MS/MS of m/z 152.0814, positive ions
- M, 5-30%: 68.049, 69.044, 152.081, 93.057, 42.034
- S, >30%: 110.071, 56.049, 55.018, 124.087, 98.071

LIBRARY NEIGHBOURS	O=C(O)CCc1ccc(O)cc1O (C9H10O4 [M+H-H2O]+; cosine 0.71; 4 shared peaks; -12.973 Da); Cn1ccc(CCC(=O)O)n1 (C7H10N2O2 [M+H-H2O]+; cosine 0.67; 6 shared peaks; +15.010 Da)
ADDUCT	[M+H-H2O]+
NEUTRAL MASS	169.0851
CANDIDATE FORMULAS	C7H11N3O2 (-2.6 ppm)
FORMULA	C7H11N3O2
FRAGMENTS	124.087 C6H10N3+; 110.071 C5H8N3+; 55.018 C3H3O+
GROUPS	carboxylic acid
SMILES	Cc1nnc(CCC(=O)O)n1C
INSTRUMENT	Orbitrap ID-X
COLLISION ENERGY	NCE 45
